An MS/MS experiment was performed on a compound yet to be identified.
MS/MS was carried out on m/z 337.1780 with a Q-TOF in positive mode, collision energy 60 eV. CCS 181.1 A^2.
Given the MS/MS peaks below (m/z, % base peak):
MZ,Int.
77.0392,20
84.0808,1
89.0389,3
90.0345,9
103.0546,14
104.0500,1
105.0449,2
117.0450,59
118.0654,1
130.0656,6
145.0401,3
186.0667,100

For [M+H]+ the neutral molecule weighs 337.1780 - 1.0073 = 336.1707.
Of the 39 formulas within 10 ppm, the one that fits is C18H20N6O (+2.6 ppm, RDBE 12).
Fragment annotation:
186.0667 C10H8N3O+, loss of C8H13N3
117.0450 C7H5N2+, loss of C11H16N4O
90.0345 C6H4N+, loss of C12H17N5O
77.0392 C6H5+, loss of C12H16N6O; phenyl
Portions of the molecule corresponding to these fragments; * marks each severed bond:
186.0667 *C(=O)c1nn(-c2ccccc2)nc1C
77.0392 *c1ccccc1
This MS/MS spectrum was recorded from n1cccn1C1CCCN(C(=O)c2nn(-c3ccccc3)nc2C)C1, which has the formula C18H20N6O.
